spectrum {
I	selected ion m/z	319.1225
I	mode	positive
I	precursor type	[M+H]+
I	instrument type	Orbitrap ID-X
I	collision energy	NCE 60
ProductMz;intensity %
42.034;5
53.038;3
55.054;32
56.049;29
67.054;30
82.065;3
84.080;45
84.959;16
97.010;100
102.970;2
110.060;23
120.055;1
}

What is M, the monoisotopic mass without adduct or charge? 318.1150
Suggest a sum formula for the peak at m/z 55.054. C4H7+
From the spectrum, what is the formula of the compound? C15H18N4O2S
Which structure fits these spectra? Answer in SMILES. s1cccc1CNC(=O)N1CCC(Oc2cnccn2)CC1
